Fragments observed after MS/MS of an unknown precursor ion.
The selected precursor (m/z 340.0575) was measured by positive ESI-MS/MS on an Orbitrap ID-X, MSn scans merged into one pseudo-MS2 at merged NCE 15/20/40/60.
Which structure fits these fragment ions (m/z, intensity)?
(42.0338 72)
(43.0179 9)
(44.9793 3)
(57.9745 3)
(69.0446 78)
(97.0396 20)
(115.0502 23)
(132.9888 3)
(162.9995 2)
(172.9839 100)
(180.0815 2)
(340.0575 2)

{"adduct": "[M+H]+", "formula": "C17H13N3OS2", "groups": "thioether; benzene ring; indole", "smiles": "Cc1nnc(SCC(=O)n2c3ccccc3c3ccccc32)s1", "name": "1-(9H-carbazol-9-yl)-2-[(5-methyl-1,3,4-thiadiazol-2-yl)sulfanyl]ethanone"}
